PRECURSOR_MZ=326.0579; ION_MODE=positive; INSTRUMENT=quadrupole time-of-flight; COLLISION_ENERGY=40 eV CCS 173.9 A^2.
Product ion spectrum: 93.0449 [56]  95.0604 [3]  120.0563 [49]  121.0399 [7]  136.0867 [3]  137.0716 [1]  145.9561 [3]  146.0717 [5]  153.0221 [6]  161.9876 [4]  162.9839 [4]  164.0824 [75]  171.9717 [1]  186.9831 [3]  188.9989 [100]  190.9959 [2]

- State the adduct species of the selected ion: [M+H]+
- Monoisotopic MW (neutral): 325.0497
- What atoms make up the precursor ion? C13H14Cl2N5O+
- Chemical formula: C13H13Cl2N5O
- Ring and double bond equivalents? 9
- Which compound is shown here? N-{2-[(3,5-dichloropyridin-2-yl)amino]ethyl}-2-methylpyrimidine-4-carboxamide
- Proposed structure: Cc1nccc(C(=O)NCCNc2ncc(Cl)cc2Cl)n1
